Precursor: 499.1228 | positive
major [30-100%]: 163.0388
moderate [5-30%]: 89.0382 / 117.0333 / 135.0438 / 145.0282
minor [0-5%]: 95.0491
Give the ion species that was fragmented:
[M+H-H2O]+
Assigned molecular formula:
C25H24O12
Assign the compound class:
Alcohols and polyols
Functional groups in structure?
carboxylic acid, ester, phenol, alcohol, benzene ring
SMILES:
O=C(C=Cc1ccc(O)c(O)c1)OC1CC(O)(C(=O)O)CC(OC(=O)C=Cc2ccc(O)c(O)c2)C1O
Compound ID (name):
Dicaffeoylquinic acid
Known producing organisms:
Ipomoea batatas, Solidago canadensis, Pyrus communis, Phagnalon rupestre and 43 more
Instrument:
Orbitrap ID-X
Energy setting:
NCE 60%
